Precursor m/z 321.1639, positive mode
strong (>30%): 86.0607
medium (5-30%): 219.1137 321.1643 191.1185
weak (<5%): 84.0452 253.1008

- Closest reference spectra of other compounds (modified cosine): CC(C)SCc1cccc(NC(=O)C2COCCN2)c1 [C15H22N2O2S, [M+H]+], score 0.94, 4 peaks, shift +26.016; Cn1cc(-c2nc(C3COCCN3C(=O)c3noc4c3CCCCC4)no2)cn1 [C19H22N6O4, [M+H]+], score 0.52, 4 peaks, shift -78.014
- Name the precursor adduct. [M+H]+
- Molecular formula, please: C17H24N2O2S
- Ion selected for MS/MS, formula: C17H25N2O2S+
- What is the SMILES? O=C(Nc1cccc(CSC2CCCC2)c1)C1COCCN1
- Can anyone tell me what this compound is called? N-{3-[(cyclopentylsulfanyl)methyl]phenyl}morpholine-3-carboxamide
- Instrument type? Bruker timsTOF Pro 2
- Which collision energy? 20 eV
- CCS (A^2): 179.4
